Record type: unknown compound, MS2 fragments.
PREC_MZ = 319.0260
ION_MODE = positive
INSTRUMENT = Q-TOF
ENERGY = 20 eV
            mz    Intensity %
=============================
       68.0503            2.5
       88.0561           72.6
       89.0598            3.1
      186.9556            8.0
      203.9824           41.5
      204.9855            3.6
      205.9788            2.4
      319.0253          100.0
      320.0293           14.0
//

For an [M+H]+ ion, the uncharged species has mass 319.0260 - 1.0073 = 318.0187 Da.
Elemental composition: C12H13BrF2N2O, +2.5 ppm, RDBE 6.
Observed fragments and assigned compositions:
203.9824 C7H8BrFN+, loss of C5H6FNO
186.9556 C7H5BrF+, loss of C5H9FN2O
88.0561 C4H7FN+, loss of C8H7BrFNO
Identified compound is (2R,4S)-N-[(2-bromo-5-fluorophenyl)methyl]-4-fluoropyrrolidine-2-carboxamide; C12H13BrF2N2O; Brc1ccc(F)cc1CNC(=O)C1CC(F)CN1
